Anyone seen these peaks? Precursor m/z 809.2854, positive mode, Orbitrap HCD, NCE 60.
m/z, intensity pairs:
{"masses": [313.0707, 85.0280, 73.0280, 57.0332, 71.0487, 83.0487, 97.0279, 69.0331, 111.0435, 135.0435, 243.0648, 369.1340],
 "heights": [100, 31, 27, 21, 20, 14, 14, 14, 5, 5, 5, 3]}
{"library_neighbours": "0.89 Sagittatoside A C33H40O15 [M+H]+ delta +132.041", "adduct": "[M+H]+", "neutral_mass": "808.2790", "formula": "C38H48O19", "fragments": "111.0435 C6H7O2+, 97.0279 C5H5O2+, 85.0280 C4H5O2+, 83.0487 C5H7O+, 73.0280 C3H5O2+, 71.0487 C4H7O+, 69.0331 C4H5O+, 57.0332 C3H5O+", "class": "Flavonoid glycosides", "smiles": "C(O)C1OC(Oc2cc(O)c3c(=O)c(OC4OC(C)C(O)C(O)C4OC4OCC(O)C(O)C4O)c(-c4ccc(OC)cc4)oc3c2CC=C(C)C)C(O)C(O)C1O", "name": "Epimedin B", "main_genus": "Epimedium"}
